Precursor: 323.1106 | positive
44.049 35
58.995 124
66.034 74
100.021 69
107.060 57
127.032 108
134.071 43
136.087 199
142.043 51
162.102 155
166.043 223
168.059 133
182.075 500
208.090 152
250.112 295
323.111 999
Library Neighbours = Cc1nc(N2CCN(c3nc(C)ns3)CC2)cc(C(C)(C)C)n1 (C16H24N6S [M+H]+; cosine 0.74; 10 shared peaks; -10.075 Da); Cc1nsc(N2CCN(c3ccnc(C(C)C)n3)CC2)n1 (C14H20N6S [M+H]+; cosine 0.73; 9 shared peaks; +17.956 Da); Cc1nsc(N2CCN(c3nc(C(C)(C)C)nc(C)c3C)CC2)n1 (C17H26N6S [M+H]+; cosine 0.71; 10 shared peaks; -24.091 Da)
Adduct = [M+H]+
Formula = C13H18N6S2
Fragments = 208.090 C10H14N3S+; 182.075 C8H12N3S+; 168.059 C7H10N3S+; 166.043 C7H8N3S+; 162.102 C9H12N3+; 136.087 C7H10N3+; 127.032 C5H7N2S+; 66.034 C4H4N+
Smiles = CSc1nc(C)cc(N2CCN(c3nc(C)ns3)CC2)n1
Name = 4-methyl-6-[4-(3-methyl-1,2,4-thiadiazol-5-yl)piperazin-1-yl]-2-(methylsulfanyl)pyrimidine
Instrument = Orbitrap ID-X, MSn scans merged into one pseudo-MS2
Collision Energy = NCE 20/40/45/60 merged
